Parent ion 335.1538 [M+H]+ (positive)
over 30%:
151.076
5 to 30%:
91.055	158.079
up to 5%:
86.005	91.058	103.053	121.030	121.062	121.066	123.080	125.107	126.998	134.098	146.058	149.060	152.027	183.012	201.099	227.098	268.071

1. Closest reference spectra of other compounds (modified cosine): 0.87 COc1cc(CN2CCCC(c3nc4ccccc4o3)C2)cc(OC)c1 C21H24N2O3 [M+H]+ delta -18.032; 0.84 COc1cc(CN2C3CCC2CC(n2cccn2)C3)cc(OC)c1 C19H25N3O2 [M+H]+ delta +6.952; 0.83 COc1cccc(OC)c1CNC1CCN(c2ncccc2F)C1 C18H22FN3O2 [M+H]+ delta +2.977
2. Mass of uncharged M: 334.1463
3. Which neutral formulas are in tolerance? C16H22N4O2S (+0.5 ppm), C11H25F3N4S2 (-2.2 ppm), C8H18F4N8O2 (-7.1 ppm), C13H23ClF4N2O (+9.0 ppm), C11H20ClFN8O (+9.8 ppm); 52 CHNOPSFCl formulas within 10 ppm
4. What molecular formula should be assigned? C16H22N4O2S
5. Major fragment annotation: 151.076 C9H11O2+; 91.055 C7H7+
6. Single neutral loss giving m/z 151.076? C7H12N4S
7. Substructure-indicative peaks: 91.055 = benzyl/tropylium
8. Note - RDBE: 8
9. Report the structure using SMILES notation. c1(C)nsc(N2CCN(Cc3cc(OC)cc(OC)c3)CC2)n1
10. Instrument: Bruker timsTOF Pro 2
11. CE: 40 eV
12. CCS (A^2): 186.8
